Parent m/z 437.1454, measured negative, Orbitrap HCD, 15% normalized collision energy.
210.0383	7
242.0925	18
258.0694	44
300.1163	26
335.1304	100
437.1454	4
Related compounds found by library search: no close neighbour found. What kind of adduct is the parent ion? [M-H]-. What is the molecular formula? C23H23FN4O2S. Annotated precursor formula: C23H22FN4O2S-. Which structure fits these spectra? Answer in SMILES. CCC(SC1=Nc2ccccc2C2=NC(C(C)C)C(=O)N12)C(=O)Nc1ccc(F)cc1.
